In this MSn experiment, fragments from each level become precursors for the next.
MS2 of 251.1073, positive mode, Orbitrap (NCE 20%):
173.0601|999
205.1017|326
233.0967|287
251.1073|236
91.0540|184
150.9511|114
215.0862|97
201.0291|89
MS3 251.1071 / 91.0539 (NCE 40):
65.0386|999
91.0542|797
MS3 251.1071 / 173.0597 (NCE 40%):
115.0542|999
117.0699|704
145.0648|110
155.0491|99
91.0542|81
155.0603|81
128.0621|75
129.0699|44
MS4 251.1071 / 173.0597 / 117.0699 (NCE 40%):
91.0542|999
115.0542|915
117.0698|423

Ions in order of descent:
C17H15O2+, minus C10H8O2 gives C7H7+
C17H15O2+, minus C6H6 gives C11H9O2+, minus C2O2 gives C9H9+
adduct: [M+H]+
formula: C17H14O2
class: Organoheterocyclic compounds > Dihydrofurans > Furanones
smiles: c1ccccc1C1=C(Cc2ccccc2)C(=O)OC1
name: Ralfuranone L
reported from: Ralstonia solanacearum
